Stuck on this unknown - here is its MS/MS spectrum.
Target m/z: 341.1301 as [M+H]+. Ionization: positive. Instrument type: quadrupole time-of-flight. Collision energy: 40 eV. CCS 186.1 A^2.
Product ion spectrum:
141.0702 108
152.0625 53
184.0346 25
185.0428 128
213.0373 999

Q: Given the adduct [M+H]+, what is the neutral mass? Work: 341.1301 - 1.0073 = 340.1228 Da.
Candidates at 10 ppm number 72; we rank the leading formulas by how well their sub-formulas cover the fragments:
C16H18F2N2O4 -1.9 ppm, 100%
C14H21ClN6S -2.6 ppm, 100%
C15H16N8S +2.8 ppm, 100%
C19H20N2O2S -5.1 ppm, 100%
While C19H20N2O2S and C15H16N8S explain an equal share of the peaks, the assignment goes to C19H20N2O2S (-5.1 ppm, RDBE 11).
Here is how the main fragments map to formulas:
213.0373 C13H9OS+, loss of C6H12N2O
185.0428 C12H9S+, loss of C7H12N2O2
Candidate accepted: CCNC(=O)C1CN(C(=O)c2cc3c(s2)-c2ccccc2CC3)C1, C19H20N2O2S.
